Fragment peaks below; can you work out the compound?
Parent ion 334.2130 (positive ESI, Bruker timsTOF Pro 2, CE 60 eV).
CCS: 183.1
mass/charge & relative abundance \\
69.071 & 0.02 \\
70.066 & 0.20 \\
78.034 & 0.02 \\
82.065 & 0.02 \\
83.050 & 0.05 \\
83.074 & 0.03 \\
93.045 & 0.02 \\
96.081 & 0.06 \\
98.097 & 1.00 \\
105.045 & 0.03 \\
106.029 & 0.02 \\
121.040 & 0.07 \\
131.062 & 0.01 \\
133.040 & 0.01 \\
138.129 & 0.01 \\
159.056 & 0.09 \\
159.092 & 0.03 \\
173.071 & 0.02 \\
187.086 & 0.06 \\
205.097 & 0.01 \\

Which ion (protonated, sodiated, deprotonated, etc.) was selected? [M+H]+
Neutral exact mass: 333.2052
Precursor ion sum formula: C18H28N3O3+
Top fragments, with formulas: 187.086 C11H11N2O+, 159.056 C9H7N2O+, 121.040 C6H5N2O+, 98.097 C6H12N+, 70.066 C4H8N+
Give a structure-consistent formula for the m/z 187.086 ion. C11H11N2O+
What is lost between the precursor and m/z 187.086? C7H17NO2
Assigned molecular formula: C18H27N3O3
RDBE: 7
Substructures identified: ester, tertiary amine, aniline nitrogen, pyridine, piperidine
2D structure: CCOC(=O)c1cccnc1NC1CCN(CC2CCOC2)CC1
